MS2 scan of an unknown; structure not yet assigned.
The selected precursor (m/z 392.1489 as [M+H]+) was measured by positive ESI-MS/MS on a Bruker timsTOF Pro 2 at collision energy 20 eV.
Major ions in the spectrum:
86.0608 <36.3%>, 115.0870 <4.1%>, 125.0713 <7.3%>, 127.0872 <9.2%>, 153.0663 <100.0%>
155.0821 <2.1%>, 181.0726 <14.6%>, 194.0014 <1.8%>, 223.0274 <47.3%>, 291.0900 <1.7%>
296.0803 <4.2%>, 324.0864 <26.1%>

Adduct [M+H]+ -> M = 392.1489 - 1.0073 = 391.1416 Da
117 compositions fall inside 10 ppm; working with C18H22ClN5O3 (+1.3 ppm; RDBE 10).
Product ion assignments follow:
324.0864 C13H15ClN5O3+, loss of C5H8
181.0726 C7H9N4O2+, loss of C11H14ClNO
86.0608 C4H8NO+, loss of C14H15ClN4O2
Proposed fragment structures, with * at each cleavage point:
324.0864 *Oc1ccc(Cl)cc1NC(=O)c1cn(CC(=O)N(C)C)nn1
181.0726 *C(=O)c1cn(CC(=O)N(C)C)nn1
86.0608 *CC(=O)N(C)C
Confirmed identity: N-[5-chloro-2-(cyclobutylmethoxy)phenyl]-1-[(dimethylcarbamoyl)methyl]-1H-1,2,3-triazole-4-carboxamide, C18H22ClN5O3, CN(C)C(=O)Cn1cc(C(=O)Nc2cc(Cl)ccc2OCC2CCC2)nn1
